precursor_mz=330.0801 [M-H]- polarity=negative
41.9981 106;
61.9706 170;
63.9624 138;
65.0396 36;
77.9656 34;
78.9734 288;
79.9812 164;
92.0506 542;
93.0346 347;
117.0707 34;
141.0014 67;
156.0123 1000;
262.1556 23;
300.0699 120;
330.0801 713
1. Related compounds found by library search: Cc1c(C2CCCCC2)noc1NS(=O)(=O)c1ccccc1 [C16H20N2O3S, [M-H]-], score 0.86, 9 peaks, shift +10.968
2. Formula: C17H17NO4S
3. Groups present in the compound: amide; sulfonamide; benzene ring
4. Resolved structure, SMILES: O=C(CC1OCCc2ccccc21)NS(=O)(=O)c1ccccc1
5. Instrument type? Orbitrap ID-X, MSn scans merged into one pseudo-MS2
6. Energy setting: NCE 20/40/45/60 merged
